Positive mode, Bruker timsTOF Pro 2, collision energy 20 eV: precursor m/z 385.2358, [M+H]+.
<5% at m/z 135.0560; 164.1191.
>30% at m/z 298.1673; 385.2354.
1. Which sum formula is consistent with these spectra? C20H28N6O2
2. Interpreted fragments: 298.1673 C16H20N5O+
3. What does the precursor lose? C4H9NO (morpholine) to 298.1673
4. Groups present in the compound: amide; tertiary amine; piperidine; morpholine; pyrazole
5. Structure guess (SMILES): O=C(c1n[nH]c2c1CCC2)N1CCCC(c2[nH]ncc2CN2CCOCC2)C1
